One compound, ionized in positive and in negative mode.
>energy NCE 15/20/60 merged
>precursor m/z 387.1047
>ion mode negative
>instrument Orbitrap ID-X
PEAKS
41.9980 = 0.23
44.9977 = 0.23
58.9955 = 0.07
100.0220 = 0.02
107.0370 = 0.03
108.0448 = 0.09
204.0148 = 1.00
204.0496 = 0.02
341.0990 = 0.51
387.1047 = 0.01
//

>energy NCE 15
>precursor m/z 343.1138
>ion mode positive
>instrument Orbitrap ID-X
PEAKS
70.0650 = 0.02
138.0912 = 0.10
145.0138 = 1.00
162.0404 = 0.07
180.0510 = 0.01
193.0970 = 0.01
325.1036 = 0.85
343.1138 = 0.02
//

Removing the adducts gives 342.1065 from 387.1047 as [M+HCOO]-; 342.1065 from 343.1138 as [M+H]+.
Based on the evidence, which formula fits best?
C15H22N2O3S2
Annotate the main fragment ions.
from the [M+H]+ precursor, 325.1036 C15H21N2O2S2+; 162.0404 C6H12NS2+; 145.0138 C6H9S2+; 138.0912 C8H12NO+
Structure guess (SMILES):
CCOc1ccccc1NC(=O)NCC1(O)CSCCSC1
